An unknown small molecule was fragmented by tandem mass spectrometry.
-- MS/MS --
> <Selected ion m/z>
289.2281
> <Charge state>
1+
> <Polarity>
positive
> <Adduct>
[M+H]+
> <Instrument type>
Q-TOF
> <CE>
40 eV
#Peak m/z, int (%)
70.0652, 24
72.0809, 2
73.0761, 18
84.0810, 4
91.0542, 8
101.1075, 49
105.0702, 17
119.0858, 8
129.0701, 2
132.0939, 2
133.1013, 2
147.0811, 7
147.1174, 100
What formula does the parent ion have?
C18H29N2O+
What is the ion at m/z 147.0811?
C10H11O+
Telltale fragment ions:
91.0542 = benzyl/tropylium, 70.0652 = pyrrolinium (proline/pyrrolidine immonium)
Assigned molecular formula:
C18H28N2O
Calculate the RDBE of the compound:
6
Give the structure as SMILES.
CC(C)c1ccc(C(C)CC(=O)N(C)C2CCNC2)cc1
